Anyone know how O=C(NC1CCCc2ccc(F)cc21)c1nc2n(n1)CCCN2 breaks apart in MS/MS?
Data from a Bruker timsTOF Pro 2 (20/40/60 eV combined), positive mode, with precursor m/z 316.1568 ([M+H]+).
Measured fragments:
strong (>30%): 151.0620 [C6H7N4O+] 168.0886 [C6H10N5O+] 149.0766 [C10H10F+]
medium (5-30%): 109.0451 [C7H6F+] 123.0304 [C4H3N4O+]
weak (<5%): 316.1578 [C16H19FN5O+] 134.0530 [C9H7F+] 147.0609 [C10H8F+]
Collision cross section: 181.4
